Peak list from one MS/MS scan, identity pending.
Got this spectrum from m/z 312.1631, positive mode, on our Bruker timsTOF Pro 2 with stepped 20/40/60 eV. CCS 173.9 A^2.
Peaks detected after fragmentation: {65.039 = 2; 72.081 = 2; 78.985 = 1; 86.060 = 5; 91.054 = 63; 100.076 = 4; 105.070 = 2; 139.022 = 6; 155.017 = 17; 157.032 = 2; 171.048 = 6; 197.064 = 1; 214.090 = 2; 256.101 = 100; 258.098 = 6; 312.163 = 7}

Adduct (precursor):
[M+H]+
Suggest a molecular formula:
C16H25NO3S
In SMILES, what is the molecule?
c1cc(C)ccc1S(=O)(=O)CC(C)NC1COC(C)(C)C1
Name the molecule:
5,5-dimethyl-N-[1-(4-methylbenzenesulfonyl)propan-2-yl]oxolan-3-amine
